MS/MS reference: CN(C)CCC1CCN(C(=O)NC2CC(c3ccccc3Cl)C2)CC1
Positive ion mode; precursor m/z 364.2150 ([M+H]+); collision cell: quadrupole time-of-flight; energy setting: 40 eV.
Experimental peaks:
+++ 30-100% at m/z 112.1127 [C7H14N+]; 183.1502 [C10H19N2O+].
++ 5-30% at m/z 95.0860 [C7H11+]; 138.0925 [C8H12NO+].
+ 0-5% at m/z 130.0785 [C10H10+]; 140.1445 [C9H18N+]; 165.0474 [C10H10Cl+].
